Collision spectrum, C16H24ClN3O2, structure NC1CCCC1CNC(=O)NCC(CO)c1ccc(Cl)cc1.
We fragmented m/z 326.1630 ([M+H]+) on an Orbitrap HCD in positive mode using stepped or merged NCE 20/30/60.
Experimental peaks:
strong (>30%): 186.068 [C9H13ClNO+] 125.015 [C7H6Cl+] 141.102 [C7H13N2O+] 81.070 [C6H9+]
medium (5-30%): 115.123 [C6H15N2+] 151.031 [C9H8Cl+] 98.096 [C6H12N+] 309.137 [C16H22ClN2O2+] 56.049 [C3H6N+] 326.163 [C16H25ClN3O2+] 168.058 [C9H11ClN+]
weak (<5%): 79.054 [C6H7+] 96.080 [C6H10N+]
